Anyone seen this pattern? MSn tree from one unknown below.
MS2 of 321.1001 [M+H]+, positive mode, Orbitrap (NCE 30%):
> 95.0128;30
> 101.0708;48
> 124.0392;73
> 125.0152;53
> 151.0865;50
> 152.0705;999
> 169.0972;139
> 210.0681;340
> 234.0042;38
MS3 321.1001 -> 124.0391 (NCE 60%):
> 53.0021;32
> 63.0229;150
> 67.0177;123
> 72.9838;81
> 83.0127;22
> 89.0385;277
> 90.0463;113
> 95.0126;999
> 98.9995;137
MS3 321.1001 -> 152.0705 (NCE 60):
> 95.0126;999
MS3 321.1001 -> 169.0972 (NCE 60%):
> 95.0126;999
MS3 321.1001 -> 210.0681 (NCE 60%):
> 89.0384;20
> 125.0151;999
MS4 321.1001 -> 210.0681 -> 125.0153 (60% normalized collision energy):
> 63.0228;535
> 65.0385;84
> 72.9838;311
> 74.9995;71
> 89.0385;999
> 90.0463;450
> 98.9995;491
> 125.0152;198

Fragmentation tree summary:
C16H18ClN2O3+ -(C10H12ClNO)-> C6H6NO2+
C16H18ClN2O3+ -(C8H8ClNO)-> C8H10NO2+
C16H18ClN2O3+ -(C8H5ClO)-> C8H13N2O2+
C16H18ClN2O3+ -(C5H5NO2)-> C11H13ClNO+ -(C4H7NO)-> C7H6Cl+
Formula: C16H17ClN2O3
Name: N-(3-{[(4-chlorophenyl)acetyl]amino}propyl)furan-2-carboxamide
Smiles: O=C(Cc1ccc(Cl)cc1)NCCCNC(=O)c1ccco1
